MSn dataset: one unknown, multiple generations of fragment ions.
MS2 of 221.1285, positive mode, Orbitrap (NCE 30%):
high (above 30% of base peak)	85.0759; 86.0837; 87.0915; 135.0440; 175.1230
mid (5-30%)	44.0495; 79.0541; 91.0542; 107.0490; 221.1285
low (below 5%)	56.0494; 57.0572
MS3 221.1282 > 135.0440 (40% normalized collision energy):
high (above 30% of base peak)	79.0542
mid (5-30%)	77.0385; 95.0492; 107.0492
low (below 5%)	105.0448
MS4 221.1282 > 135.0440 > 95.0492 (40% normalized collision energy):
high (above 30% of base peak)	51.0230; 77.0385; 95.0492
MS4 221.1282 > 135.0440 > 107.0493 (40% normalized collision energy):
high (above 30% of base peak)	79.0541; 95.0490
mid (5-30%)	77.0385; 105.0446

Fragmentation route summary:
C12H17N2O2+ -(C4H10N2)-> C8H7O2+ -(C2O)-> C6H7O+
C12H17N2O2+ -(C4H10N2)-> C8H7O2+ -(CO)-> C7H7O+
1. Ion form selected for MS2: [M+H]+
2. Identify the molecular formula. C12H16N2O2
3. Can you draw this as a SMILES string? O=C(O)C(c1ccccc1)N1CCNCC1
